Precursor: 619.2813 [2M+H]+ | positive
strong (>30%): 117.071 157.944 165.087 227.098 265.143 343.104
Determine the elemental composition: C19H19NO3. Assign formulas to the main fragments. 117.071 C9H9+. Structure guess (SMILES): CC(C(=O)O)c1cccc(NC(=O)c2cccc3c2CCC3)c1. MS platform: Bruker timsTOF Pro 2. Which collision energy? 60 eV. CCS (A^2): 233.6.
